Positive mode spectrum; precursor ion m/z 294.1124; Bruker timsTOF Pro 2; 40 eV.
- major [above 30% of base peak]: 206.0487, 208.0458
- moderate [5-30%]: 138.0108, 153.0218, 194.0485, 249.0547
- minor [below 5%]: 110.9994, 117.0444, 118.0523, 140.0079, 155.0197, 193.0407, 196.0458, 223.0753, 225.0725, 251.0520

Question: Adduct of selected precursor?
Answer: [M+H]+
Question: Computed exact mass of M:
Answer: 293.1043
Question: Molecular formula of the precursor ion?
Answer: C13H17ClN5O+
Question: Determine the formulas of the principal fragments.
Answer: 249.0547 C11H10ClN4O+; 206.0487 C10H9ClN3+; 194.0485 C9H9ClN3+
Question: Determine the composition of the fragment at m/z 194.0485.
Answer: C9H9ClN3+
Question: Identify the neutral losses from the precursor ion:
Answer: C2H7N (dimethylamine or ethylamine) to 249.0547
Question: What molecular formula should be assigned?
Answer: C13H16ClN5O
Question: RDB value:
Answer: 8
Question: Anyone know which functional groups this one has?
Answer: urea, benzene ring, aryl chloride
Question: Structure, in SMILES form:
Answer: CCNC(=O)NCCc1nc(-c2ccc(Cl)cc2)n[nH]1
